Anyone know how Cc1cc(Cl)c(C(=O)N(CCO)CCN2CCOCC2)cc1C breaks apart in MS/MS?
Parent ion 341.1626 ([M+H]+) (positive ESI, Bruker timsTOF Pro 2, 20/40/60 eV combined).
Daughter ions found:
77.039 32 C6H5+
103.055 98 C8H7+
114.092 30 C6H12NO+
139.032 133 C8H8Cl+
166.042 25 C9H9ClN+
167.026 625 C9H8ClO+
210.069 204 C11H13ClNO+
254.095 999 C13H17ClNO2+
341.164 300 C17H26ClN2O3+
Ion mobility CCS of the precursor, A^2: 178.8
